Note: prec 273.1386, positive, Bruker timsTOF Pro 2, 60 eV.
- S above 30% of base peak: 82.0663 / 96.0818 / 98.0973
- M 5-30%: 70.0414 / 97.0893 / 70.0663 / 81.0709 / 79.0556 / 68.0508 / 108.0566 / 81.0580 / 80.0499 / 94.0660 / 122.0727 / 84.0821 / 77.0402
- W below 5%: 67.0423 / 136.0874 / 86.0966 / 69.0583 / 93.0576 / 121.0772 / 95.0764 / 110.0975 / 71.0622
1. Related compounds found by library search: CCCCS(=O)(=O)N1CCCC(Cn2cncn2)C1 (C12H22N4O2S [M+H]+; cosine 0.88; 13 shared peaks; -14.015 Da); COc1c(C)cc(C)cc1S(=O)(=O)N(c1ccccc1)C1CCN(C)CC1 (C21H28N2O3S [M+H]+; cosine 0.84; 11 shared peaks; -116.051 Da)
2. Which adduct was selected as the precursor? [M+H]+
3. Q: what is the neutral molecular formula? C11H20N4O2S
4. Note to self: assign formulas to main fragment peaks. 98.0973 C6H12N+, 96.0818 C6H10N+, 82.0663 C5H8N+
5. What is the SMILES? CCCS(=O)(=O)N1CCCC(Cn2cncn2)C1
